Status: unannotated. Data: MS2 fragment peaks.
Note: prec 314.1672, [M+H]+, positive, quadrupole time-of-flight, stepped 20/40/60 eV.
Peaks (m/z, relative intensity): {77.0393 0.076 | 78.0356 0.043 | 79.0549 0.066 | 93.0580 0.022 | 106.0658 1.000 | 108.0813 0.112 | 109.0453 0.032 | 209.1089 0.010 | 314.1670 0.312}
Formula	C18H20FN3O
Smiles	Cc1ncccc1CNC1CCN(Cc2ccc(F)cc2)C1=O
Name	1-[(4-fluorophenyl)methyl]-3-{[(2-methylpyridin-3-yl)methyl]amino}pyrrolidin-2-one
